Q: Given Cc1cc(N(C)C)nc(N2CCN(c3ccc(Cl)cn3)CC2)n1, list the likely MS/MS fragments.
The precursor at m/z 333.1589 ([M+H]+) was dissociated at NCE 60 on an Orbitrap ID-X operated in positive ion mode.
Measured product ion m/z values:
- 95.060/5 [C5H7N2+]
- 130.005/5
- 136.087/5 [C7H10N3+]
- 154.097/10
- 155.037/60 [C7H8ClN2+]
- 179.129/100 [C9H15N4+]
- 181.053/8 [C9H10ClN2+]
- 205.145/5 [C11H17N4+]
